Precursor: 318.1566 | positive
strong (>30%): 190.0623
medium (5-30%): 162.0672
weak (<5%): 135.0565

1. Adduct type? [M+H]+
2. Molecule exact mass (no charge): 317.1488
3. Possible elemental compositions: C10H22F3N5OS (-1.2 ppm), C15H19N5O3 (+1.7 ppm), C10H19F4N5O2 (+5.8 ppm), C12H25F2NO4S (+6.6 ppm), C11H25ClFN3O4 (-7.7 ppm); 31 CHNOPSFCl formulas within 10 ppm
4. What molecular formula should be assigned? C15H19N5O3
5. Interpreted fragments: 190.0623 C9H8N3O2+, 162.0672 C8H8N3O+
6. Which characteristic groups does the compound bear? amide, lactam, methoxy, piperazine, imidazole
7. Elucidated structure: COc1ccc2nc(C)c(C(=O)N3CC(=O)N(C)C(C)C3)n2n1
8. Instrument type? Bruker timsTOF Pro 2
9. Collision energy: 40 eV
10. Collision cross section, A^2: 171.6
